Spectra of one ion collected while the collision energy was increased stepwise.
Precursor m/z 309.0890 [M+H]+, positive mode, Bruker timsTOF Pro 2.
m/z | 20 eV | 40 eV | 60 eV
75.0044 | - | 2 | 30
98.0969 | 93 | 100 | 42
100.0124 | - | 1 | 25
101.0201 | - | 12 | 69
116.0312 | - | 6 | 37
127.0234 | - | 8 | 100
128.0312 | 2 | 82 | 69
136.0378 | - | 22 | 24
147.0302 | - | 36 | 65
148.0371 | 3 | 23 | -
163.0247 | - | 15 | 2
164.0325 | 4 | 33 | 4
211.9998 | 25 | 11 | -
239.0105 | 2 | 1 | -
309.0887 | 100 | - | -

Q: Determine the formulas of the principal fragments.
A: 211.9998 C6H5F3NO2S+; 148.0371 C6H5F3N+; 98.0969 C6H12N+
Q: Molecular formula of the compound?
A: C12H15F3N2O2S
Q: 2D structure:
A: CC1CN(S(=O)(=O)c2ccc(C(F)(F)F)nc2)CC1C
